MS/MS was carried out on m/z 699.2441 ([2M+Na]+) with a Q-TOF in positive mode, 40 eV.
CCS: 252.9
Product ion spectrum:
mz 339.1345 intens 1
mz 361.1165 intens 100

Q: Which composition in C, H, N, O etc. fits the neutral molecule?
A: C19H18N2O4
